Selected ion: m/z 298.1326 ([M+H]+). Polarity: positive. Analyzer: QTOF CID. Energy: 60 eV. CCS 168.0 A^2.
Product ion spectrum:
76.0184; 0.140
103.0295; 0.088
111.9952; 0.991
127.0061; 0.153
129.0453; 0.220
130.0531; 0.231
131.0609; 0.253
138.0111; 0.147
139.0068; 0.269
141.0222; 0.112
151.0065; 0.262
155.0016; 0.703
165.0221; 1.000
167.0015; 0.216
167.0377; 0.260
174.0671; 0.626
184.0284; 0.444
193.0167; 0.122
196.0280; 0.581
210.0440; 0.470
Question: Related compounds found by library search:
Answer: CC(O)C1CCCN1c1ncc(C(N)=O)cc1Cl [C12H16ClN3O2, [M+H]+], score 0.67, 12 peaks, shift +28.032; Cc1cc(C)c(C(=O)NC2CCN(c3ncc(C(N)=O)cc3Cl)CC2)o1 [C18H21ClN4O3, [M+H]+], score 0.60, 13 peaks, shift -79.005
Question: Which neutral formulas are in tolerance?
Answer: C10H21FN3O4P (-0.2 ppm), C11H23NO6S (+2.4 ppm), C14H20ClN3O2 (+3.1 ppm), C13H20N3O3P (+3.7 ppm), C11H20FNO7 (+9.9 ppm); 28 CHNOPSFCl formulas within 10 ppm
Question: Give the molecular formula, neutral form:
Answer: C14H20ClN3O2
Question: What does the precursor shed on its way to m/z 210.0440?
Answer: C5H12O
Question: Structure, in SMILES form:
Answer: CCCOC1CCCN(c2ncc(C(N)=O)cc2Cl)C1
